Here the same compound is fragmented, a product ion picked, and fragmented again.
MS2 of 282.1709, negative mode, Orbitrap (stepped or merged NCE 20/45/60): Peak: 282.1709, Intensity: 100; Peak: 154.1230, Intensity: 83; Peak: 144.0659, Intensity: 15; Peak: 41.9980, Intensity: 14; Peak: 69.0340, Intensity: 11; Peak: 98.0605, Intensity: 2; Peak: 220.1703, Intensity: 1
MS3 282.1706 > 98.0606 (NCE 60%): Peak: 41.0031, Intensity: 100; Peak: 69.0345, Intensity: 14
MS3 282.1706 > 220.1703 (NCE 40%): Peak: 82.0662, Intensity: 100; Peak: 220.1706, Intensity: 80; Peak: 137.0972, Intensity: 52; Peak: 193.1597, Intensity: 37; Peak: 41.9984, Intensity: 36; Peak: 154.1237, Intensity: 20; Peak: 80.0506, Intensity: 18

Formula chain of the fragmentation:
C15H24NO4- -(C10H16O3)-> C5H8NO-
C15H24NO4- -(CH2O3)-> C14H22NO-
ADDUCT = [M-H]-
FORMULA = C15H25NO4
SMILES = O=C(CC1CCCCCC1)N1CCC(O)(C(=O)O)CC1
NAME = 1-(2-cycloheptylacetyl)-4-hydroxypiperidine-4-carboxylic acid
